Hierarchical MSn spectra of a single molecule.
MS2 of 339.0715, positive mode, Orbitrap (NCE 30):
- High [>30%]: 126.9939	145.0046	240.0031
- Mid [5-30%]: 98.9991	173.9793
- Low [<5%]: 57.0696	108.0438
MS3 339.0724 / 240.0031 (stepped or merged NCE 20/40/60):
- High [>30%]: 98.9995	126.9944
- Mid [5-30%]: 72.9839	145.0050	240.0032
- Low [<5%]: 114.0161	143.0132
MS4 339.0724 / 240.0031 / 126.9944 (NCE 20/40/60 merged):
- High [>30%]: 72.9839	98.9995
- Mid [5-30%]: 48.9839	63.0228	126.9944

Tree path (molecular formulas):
C13H15ClF3N2O3+, minus C5H9NO gives C8H6ClF3NO2+, minus C2H2F3NO gives C6H4ClO+
ADDUCT	[M+H]+
FORMULA	C13H14ClF3N2O3
SMILES	O1c2ccc(Cl)cc2OC1(NC(=O)NC(C)CC)C(F)(F)F
